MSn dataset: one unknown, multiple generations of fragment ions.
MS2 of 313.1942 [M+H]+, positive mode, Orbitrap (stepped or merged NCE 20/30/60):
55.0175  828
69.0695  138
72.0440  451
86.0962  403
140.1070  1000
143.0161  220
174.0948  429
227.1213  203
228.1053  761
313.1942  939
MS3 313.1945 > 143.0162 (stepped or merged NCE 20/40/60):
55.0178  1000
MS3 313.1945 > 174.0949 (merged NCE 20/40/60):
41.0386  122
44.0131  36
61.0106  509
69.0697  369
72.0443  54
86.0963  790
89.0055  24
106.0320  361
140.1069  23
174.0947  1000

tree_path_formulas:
C16H29N2O2S+ -(C10H22N2)-> C6H7O2S+
C16H29N2O2S+ -(C8H13NO)-> C8H16NOS+
1. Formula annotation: C16H28N2O2S
2. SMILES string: O=C(CCSCCC(=O)NC1CCCC1)NC1CCCC1
